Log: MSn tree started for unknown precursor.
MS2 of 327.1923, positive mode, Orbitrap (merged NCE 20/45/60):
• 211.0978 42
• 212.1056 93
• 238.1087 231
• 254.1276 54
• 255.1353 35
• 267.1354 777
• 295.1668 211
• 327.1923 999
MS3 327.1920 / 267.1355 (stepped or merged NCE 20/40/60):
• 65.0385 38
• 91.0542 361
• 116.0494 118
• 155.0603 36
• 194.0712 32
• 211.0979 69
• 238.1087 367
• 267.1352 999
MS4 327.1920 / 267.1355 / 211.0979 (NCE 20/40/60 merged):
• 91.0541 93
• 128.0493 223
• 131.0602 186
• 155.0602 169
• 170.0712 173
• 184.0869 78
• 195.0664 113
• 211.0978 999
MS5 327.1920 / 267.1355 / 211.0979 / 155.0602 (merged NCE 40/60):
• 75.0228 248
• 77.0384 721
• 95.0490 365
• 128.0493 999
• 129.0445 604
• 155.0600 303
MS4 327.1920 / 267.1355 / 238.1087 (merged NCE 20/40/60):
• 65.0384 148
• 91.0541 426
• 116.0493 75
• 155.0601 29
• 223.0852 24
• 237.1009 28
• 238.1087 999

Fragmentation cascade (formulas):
C17H23N6O+, minus C3H8O gives C14H15N6+, minus C2H4N2 gives C12H11N4+, minus C2H4N2 gives C10H7N2+
C17H23N6O+, minus C3H8O gives C14H15N6+, minus CH3N gives C13H12N5+
Q: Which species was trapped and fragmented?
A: [M+H]+
Q: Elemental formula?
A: C17H22N6O
Q: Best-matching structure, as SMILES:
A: COCCCNc1nc(Nc2ccccc2C)c2cnn(C)c2n1
